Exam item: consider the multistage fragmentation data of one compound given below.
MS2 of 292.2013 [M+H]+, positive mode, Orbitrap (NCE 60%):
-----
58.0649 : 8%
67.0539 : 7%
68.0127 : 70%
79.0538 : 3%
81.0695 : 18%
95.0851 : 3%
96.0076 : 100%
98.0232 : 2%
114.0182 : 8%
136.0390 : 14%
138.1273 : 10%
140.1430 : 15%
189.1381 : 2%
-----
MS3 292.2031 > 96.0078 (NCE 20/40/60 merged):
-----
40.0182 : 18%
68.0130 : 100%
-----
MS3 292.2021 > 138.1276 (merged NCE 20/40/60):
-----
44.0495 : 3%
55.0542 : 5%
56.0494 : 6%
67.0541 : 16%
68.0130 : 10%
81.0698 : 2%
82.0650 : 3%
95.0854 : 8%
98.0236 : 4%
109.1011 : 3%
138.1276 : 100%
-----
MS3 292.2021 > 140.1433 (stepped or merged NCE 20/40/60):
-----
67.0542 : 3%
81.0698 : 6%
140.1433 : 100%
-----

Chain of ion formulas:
C16H26N3O2+ -(C12H24N2)-> C4H2NO2+
C16H26N3O2+ -(C7H10N2O2)-> C9H16N+
C16H26N3O2+ -(C7H8N2O2)-> C9H18N+
{"formula": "C16H25N3O2", "smiles": "CC(C)(N)c1nocc1C(=O)N1CCC2(CCCCC2)C1"}
